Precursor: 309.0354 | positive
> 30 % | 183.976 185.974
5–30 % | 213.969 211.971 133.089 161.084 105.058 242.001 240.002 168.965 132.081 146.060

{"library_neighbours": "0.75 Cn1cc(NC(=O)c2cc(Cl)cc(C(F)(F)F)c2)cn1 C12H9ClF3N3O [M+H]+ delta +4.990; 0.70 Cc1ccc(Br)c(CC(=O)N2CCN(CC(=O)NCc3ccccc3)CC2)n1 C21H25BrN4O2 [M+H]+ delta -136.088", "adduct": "[M+H]+", "neutral_mass": "308.0273", "formula": "C12H13BrN4O", "fragments": "240.002 C10H11BrNO+; 211.971 C8H7BrNO+; 183.976 C7H7BrN+; 168.965 C7H6Br+; 146.060 C9H8NO+; 133.089 C9H11N+; 132.081 C9H10N+; 105.058 C7H7N+", "smiles": "c1(NC(=O)CCn2cncn2)ccc(Br)c(C)c1", "instrument": "Bruker timsTOF Pro 2", "collision_energy": "40 eV", "ccs": "170.7"}
